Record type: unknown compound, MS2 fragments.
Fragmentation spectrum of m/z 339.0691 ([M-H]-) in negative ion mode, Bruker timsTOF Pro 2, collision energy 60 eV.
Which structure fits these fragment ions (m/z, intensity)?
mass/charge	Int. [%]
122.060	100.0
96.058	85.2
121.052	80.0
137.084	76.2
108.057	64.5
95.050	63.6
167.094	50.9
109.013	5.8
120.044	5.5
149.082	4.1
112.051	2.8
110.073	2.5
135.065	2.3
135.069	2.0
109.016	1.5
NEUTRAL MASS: 340.0761
FORMULA: C14H17ClN4O2S
GROUPS: amide, morpholine, thiophene, aryl chloride
SMILES: Cc1n[nH]c(C2CN(C(=O)CCc3ccc(Cl)s3)CCO2)n1
NAME: 3-(5-chlorothiophen-2-yl)-1-[2-(3-methyl-1H-1,2,4-triazol-5-yl)morpholin-4-yl]propan-1-one
